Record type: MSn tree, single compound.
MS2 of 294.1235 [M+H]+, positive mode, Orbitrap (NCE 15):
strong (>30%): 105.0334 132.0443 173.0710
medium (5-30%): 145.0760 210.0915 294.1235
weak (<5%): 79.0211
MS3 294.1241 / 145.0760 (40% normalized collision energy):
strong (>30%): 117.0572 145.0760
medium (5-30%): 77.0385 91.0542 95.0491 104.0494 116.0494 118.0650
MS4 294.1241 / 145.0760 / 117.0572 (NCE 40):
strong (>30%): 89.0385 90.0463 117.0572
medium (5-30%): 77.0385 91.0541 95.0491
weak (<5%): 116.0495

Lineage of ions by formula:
C17H16N3O2+, minus C8H7NO2 gives C9H9N2+, minus CH2N gives C8H7N+
{"formula": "C17H15N3O2", "smiles": "Cc1noc(C(NC(=O)c2ccccc2)c2ccccc2)n1"}
